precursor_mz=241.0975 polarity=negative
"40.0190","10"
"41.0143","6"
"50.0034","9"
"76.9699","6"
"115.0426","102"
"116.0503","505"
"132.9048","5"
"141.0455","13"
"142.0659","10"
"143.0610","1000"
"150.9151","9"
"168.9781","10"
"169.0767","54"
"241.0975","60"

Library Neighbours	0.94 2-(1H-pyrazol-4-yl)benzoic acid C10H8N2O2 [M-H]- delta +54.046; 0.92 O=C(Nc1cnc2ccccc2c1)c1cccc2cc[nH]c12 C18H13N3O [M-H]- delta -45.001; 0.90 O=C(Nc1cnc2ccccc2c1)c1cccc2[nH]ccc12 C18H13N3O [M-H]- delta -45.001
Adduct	[M-H]-
Neutral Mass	242.1055
Formula	C14H14N2O2
Name	2-(4-phenyl-1H-pyrazol-1-yl)cyclobutane-1-carboxylic acid
Smiles	O=C(O)C1CCC1n1cc(-c2ccccc2)cn1
Instrument	Orbitrap ID-X, MSn scans merged into one pseudo-MS2
Collision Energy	merged NCE 20/30/40/60
